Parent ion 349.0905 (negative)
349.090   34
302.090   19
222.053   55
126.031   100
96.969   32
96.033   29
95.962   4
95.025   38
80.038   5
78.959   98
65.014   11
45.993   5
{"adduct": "[M-H]-", "neutral_mass": "350.0991", "formula": "C11H19N4O7P", "precursor_ion": "C11H18N4O7P-", "fragments": "222.053 C7H13NO5P-, 126.031 C4H4N3O2-, 78.959 O3P-", "diagnostic_ions": "96.969 = dihydrogen phosphate; 78.959 = metaphosphate", "smiles": "Cc1ncc([N+](=O)[O-])n1CC(CN1CCOCC1)OP(=O)(O)O", "name": "Dextrorotation nimorazole phosphate ester", "instrument": "Orbitrap ID-X, MSn scans merged into one pseudo-MS2", "collision_energy": "NCE 20/30/40/60 merged"}
